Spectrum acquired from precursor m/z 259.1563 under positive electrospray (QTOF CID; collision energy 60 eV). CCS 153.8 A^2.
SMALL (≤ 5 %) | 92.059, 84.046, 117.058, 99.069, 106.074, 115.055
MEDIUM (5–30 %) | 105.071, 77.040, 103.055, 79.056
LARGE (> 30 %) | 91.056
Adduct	[M+H]+
Neutral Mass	258.1481
Precursor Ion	C14H19N4O+
Fragments	105.071 C8H9+; 91.056 C7H7+; 77.040 C6H5+
Diagnostic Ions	91.056 = benzyl/tropylium, 77.040 = phenyl
Formula	C14H18N4O
Rdbe	8
Groups	amide; benzene ring
Name	3-phenyl-N-[1-(1H-1,2,4-triazol-1-yl)propan-2-yl]propanamide
Smiles	CC(Cn1cncn1)NC(=O)CCc1ccccc1
